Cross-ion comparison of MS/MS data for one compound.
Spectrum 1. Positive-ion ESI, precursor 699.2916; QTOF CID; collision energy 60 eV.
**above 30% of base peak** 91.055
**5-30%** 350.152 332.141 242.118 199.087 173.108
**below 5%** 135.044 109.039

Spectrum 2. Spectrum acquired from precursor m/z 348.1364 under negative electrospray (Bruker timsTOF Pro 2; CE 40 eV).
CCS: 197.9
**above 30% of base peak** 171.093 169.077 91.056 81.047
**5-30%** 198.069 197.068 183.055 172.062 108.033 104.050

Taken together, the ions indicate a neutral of 349.1422 from 699.2916 as [2M+H]+; 349.1437 from 348.1364 as [M-H]-.
Formula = C20H19N3O3
Fragments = from the [2M+H]+ precursor, 332.141 C20H18N3O2+, 199.087 C12H11N2O+, 173.108 C11H13N2+, 109.039 C5H5N2O+, 91.055 C7H7+
Smiles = Cc1c(C(=O)NCc2cccc(C(=O)O)c2)cnn1Cc1ccccc1
